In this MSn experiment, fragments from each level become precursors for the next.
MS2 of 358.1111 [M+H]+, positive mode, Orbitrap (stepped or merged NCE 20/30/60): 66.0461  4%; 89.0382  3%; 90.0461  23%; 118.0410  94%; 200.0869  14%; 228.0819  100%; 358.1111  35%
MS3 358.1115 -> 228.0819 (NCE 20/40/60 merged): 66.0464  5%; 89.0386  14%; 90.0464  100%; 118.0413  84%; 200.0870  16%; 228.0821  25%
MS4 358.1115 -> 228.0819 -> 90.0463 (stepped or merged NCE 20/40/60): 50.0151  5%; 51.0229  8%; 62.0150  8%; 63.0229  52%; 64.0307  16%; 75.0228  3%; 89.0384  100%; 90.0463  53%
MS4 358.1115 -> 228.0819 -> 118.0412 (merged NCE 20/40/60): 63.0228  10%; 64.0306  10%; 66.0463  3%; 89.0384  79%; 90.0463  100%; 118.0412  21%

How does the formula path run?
C19H18ClFN3O+ -(C5H7ClN2)-> C14H11FNO+ -(C7H5FNO)-> C7H6+
C19H18ClFN3O+ -(C5H7ClN2)-> C14H11FNO+ -(C6H5FN)-> C8H6O+
Q: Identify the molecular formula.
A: C19H17ClFN3O
Q: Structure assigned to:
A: 4-[(4-chloro-3,5-dimethyl-1H-pyrazol-1-yl)methyl]-N-(2-fluorophenyl)benzamide
Q: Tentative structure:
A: Cc1nn(Cc2ccc(C(=O)Nc3ccccc3F)cc2)c(C)c1Cl
